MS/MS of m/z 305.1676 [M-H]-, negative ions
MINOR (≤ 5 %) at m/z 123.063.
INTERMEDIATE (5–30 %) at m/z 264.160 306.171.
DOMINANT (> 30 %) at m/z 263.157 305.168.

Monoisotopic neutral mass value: 306.1744. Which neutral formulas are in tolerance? C17H23FN2O2 (+1.7 ppm), C14H24F2N2O3 (-2.0 ppm), C16H28ClFO2 (-4.3 ppm), C20H22N2O (+5.4 ppm); 17 CHNOPSFCl formulas within 10 ppm. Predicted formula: C17H23FN2O2. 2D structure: CC(=O)N1CCC(C)(C(=O)NCCc2ccc(F)cc2C)C1. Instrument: Bruker timsTOF Pro 2. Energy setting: 20 eV. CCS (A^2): 177.7.
